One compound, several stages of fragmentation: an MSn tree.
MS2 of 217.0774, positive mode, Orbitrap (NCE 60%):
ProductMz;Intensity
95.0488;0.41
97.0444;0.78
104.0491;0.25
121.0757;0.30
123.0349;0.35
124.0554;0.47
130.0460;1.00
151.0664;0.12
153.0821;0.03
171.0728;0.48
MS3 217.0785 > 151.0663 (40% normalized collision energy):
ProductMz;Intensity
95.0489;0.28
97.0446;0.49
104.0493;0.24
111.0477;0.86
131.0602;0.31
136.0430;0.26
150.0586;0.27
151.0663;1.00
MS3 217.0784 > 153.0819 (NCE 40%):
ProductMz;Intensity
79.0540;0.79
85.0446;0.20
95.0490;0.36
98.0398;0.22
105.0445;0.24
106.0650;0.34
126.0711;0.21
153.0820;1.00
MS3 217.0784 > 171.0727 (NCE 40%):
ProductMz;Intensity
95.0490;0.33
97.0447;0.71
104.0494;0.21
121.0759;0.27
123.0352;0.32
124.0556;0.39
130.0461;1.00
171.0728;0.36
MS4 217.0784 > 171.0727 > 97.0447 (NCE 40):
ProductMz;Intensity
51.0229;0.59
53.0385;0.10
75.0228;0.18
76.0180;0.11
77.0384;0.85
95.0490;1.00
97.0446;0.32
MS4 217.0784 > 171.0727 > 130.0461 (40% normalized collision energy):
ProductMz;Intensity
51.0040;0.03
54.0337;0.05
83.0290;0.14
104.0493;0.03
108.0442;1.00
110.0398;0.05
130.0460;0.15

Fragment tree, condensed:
C9H11F2N2O2+ -(CH3FO2)-> C8H8FN2+
C9H11F2N2O2+ -(CHFO2)-> C8H10FN2+
C9H11F2N2O2+ -(CH2O2)-> C8H9F2N2+ -(C2H3N)-> C6H6F2N+
Question: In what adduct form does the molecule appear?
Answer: [M+H]+
Question: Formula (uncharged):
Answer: C9H10F2N2O2
Question: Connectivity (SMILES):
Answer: O=C(O)Cn1nc(C(F)F)c2c1CCC2
